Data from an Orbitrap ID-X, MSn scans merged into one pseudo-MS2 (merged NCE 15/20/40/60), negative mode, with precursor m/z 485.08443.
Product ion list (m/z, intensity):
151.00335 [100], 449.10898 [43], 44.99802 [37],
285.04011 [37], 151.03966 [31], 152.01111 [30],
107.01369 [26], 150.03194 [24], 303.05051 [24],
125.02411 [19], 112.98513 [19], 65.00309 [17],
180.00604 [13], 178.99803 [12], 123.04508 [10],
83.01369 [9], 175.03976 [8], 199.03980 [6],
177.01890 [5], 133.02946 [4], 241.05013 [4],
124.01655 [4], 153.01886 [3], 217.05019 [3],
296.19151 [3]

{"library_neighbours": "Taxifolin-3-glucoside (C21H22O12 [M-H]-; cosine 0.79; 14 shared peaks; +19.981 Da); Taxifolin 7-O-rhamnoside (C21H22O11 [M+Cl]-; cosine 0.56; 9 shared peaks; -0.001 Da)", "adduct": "[M+Cl]-", "candidate_formulas": "C13H17F3N10O3S (-1.7 ppm), C20H24Cl2N6S (-2.2 ppm), C21H22O11 (-2.6 ppm), C12H23N10O3PS2 (+3.7 ppm); 163 CHNOPSFCl formulas within 5 ppm", "formula": "C21H22O11", "precursor_ion": "C21H22ClO11-", "smiles": "c1(O)cc(C2Oc3cc(O)cc(O)c3C(=O)C2OC2OC(C)C(O)C(O)C2O)ccc1O", "reported_from": "Smilax glabra, Vitis vinifera, Hypericum perforatum, Engelhardia roxburghiana, among others"}
